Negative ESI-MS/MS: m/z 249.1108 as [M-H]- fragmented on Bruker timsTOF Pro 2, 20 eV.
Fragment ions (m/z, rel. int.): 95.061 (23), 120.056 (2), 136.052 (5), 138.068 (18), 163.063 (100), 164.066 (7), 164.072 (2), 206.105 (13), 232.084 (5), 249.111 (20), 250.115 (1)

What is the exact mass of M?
250.1178
What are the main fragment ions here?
232.084 C10H10N5O2-; 206.105 C9H12N5O-; 163.063 C7H7N4O-; 95.061 C5H7N2-
Give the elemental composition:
C10H14N6O2
How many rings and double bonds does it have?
7
Which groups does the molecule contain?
urea, pyrazole
Any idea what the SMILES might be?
CC(NC(N)=O)c1noc(-c2cc(CC)[nH]n2)n1
